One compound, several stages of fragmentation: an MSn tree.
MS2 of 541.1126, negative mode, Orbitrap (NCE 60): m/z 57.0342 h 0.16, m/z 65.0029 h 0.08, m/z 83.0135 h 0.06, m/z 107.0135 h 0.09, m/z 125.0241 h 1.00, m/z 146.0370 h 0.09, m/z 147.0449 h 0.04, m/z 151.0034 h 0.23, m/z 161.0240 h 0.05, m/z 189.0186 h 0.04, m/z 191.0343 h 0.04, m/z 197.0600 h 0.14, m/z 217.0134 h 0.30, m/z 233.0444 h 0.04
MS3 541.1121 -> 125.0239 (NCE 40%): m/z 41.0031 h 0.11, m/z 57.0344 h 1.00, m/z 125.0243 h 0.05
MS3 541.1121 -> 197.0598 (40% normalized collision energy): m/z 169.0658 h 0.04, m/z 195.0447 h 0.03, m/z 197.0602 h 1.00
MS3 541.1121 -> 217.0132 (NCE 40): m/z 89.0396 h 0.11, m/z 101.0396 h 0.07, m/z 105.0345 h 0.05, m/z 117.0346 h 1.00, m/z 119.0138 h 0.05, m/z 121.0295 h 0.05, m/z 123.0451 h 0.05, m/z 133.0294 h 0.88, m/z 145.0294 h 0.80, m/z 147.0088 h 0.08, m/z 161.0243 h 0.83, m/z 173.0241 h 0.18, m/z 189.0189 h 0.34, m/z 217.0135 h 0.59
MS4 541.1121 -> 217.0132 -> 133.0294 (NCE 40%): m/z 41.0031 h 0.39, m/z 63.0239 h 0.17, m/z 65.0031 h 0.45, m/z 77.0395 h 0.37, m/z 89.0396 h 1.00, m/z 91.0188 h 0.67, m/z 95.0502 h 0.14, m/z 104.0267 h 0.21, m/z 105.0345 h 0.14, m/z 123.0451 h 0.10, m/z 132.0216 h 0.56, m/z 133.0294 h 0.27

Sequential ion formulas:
C30H21O10- -(C24H16O7)-> C6H5O3-
C30H21O10- -(C17H12O8)-> C13H9O2-
C30H21O10- -(C19H16O5)-> C11H5O5- -(C3O3)-> C8H5O2-
adduct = [M-H]-
formula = C30H22O10
name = Chamaechromone
smiles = O=C(c1c(O)cc(O)cc1O)C(c1coc2cc(O)cc(O)c2c1=O)C(c1ccc(O)cc1)c1ccc(O)cc1
